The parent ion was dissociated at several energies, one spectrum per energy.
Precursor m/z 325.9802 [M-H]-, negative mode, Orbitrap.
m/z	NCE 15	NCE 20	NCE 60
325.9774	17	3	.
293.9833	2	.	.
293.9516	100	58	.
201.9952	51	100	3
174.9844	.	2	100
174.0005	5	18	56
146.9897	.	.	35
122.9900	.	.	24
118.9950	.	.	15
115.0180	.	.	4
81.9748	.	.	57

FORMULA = C12H9NO6S2
SMILES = COC(=O)C1=C(O)c2sc(-c3ccco3)cc2S(=O)(=O)N1
